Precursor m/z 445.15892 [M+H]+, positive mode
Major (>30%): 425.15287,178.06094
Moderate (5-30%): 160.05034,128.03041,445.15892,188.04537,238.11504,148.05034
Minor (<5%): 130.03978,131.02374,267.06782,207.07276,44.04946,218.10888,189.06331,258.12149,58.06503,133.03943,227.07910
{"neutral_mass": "444.1522", "formula": "C21H19F3N6O2", "precursor_ion": "C21H20F3N6O2+", "groups": "amide; pyridine; pyrrolidine; pyrimidine; trifluoromethyl", "smiles": "O=C(Cn1cnc2ncccc2c1=O)N1CC2CN(c3ccc(C(F)(F)F)cn3)CC2C1", "instrument": "Orbitrap ID-X", "collision_energy": "NCE 20/30/60 merged"}
